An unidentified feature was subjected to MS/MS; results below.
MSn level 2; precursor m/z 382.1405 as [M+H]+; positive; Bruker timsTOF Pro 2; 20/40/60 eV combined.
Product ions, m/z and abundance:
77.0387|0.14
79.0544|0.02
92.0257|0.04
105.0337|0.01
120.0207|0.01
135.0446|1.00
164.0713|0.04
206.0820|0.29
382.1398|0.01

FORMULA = C20H19N3O5
NAME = 3-[(2-methoxyphenyl)formamido]-N-(2-methyl-1,3-dioxo-2,3-dihydro-1H-isoindol-5-yl)propanamide
SMILES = COc1ccccc1C(=O)NCCC(=O)Nc1ccc2c(c1)C(=O)N(C)C2=O
